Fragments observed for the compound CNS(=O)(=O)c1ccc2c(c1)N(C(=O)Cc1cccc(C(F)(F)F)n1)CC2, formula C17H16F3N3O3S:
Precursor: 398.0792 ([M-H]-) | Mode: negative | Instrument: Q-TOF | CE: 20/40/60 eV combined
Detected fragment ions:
Peak,m/z (Th),int %
1,186.0171,100
2,211.0539,54
3,398.0798,15
4,181.0204,7
5,93.9962,6
6,117.0582,3
7,147.0913,2
Collision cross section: 201.1
